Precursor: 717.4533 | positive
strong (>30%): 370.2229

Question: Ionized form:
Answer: [2M+Na]+
Question: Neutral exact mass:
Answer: 347.2321
Question: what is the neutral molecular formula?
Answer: C18H29N5O2
Question: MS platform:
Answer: Bruker timsTOF Pro 2
Question: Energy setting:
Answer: 40 eV
Question: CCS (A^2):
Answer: 261.9
